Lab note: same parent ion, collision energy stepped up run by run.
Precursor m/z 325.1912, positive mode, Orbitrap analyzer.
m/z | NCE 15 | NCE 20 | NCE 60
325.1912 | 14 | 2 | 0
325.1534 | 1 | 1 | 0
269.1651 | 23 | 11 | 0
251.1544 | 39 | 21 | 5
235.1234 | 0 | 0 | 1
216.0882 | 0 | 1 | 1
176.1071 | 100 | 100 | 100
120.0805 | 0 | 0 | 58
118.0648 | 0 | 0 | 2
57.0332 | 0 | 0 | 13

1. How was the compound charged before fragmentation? [M+H]+
2. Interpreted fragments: 269.1651 C17H21N2O+, 251.1544 C17H19N2+, 176.1071 C11H14NO+, 120.0805 C8H10N+, 57.0332 C3H5O+
3. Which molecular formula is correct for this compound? C20H24N2O2
4. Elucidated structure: CCC(=O)N(CCN(C(=O)CC)c1ccccc1)c1ccccc1
